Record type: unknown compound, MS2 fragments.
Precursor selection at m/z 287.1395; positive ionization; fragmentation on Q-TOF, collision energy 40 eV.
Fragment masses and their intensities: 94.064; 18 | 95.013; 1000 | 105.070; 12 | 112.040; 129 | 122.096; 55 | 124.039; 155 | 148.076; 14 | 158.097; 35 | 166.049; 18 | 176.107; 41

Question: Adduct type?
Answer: [M+H]+
Question: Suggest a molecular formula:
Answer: C16H18N2O3
Question: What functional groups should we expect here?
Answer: amide, benzene ring, furan
Question: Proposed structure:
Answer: CCc1cccc(NC(=O)CCNC(=O)c2ccco2)c1
